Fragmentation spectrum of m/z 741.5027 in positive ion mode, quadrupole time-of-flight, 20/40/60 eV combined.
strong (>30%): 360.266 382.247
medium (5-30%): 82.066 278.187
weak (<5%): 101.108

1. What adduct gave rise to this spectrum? [2M+Na]+
2. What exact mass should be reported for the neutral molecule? 359.2573
3. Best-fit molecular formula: C21H33N3O2
4. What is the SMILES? CCC(OC1CCCCC1)C(=O)NC1CCN(Cc2cccnc2)CC1
